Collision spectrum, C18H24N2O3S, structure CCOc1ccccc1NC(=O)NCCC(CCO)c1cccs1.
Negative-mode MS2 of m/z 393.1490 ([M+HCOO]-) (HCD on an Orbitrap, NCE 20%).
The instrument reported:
mass         RA
44.9976      999
136.0760     27
210.0583     433
347.1424     55
